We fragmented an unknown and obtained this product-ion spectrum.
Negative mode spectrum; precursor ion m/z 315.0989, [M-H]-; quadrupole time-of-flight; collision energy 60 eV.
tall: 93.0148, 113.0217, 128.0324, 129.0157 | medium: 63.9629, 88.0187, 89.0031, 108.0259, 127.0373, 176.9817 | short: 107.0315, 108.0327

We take [M-H]-, so the intact neutral weighs 315.0989 + 1.0073 = 316.1062 Da.
61 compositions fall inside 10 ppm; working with C14H18F2N2O2S (+1.5 ppm; RDBE 6).
What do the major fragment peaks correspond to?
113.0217 C6H3F2-, loss of C8H14N2O2S
93.0148 C6H2F-, loss of C8H15FN2O2S
63.9629 O2S-, loss of C14H17F2N2
Q: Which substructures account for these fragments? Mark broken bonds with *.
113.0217 *c1cc(F)cc(F)c1
With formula C14H18F2N2O2S, the structure that explains the spectrum is O=S(=O)(NC1CCN2CCCCC12)c1cc(F)cc(F)c1.
